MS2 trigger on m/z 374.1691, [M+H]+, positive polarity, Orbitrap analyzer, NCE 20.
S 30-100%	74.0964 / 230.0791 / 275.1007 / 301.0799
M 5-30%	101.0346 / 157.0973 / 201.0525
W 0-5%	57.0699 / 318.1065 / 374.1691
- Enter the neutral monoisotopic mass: 373.1613
- Formula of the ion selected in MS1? C17H23F3N3O3+
- Which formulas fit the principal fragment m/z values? 318.1065 C13H15F3N3O3+, 301.0799 C13H12F3N2O3+, 275.1007 C12H14F3N2O2+, 230.0791 C11H11F3NO+, 201.0525 C10H8F3O+, 157.0973 C7H13N2O2+, 101.0346 C3H5N2O2+, 74.0964 C4H12N+
- What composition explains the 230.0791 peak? C11H11F3NO+
- NEUTRAL_LOSSES: C4H8 (butene) to 318.1065
- Key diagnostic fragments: 57.0699 = butyl cation
- Elemental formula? C17H22F3N3O3
- Calculate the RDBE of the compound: 7
- Detected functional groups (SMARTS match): amide; imide; secondary amine; urea; benzene ring; trifluoromethyl
- Resolved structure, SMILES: C(C)(C)(C)NC(=O)NC(=O)CNC1Cc2ccccc2OC1C(F)(F)F
